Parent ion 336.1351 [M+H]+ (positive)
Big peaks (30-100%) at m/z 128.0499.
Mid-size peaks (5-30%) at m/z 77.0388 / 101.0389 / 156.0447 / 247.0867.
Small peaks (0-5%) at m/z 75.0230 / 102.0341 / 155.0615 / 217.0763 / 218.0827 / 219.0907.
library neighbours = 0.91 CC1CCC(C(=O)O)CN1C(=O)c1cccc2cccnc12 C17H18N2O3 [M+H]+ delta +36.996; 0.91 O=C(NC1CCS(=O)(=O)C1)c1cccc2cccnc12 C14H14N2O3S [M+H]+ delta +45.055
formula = C19H17N3O3
groups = amide; benzene ring; pyridine
smiles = NC(=O)CCOc1ccc(NC(=O)c2cccc3cccnc23)cc1
instrument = Bruker timsTOF Pro 2
collision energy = 60 eV
ccs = 188.6
